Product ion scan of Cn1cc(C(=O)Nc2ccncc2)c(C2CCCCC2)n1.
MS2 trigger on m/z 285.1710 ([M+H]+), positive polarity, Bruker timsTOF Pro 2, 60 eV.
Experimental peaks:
+++ (over 30%) at m/z 123.056.
++ (5 to 30%) at m/z 94.066, 95.061, 117.058, 121.077, 130.066, 131.073, 145.077, 157.077, 158.084, 173.108.
